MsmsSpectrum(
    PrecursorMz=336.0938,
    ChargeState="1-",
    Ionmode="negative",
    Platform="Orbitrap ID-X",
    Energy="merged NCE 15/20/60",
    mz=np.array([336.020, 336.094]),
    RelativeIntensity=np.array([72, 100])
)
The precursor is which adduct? [M+Cl]-
Formulas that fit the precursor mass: C8H23N5O3S2 (+0.6 ppm), C16H19N3OS (-1.6 ppm), C10H18F3N3O4 (-1.8 ppm), C11H19F4N3S (+2.7 ppm), C12H22ClF2NO3 (-4.1 ppm); 15 CHNOPSFCl formulas within 5 ppm
Identify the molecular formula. C16H19N3OS
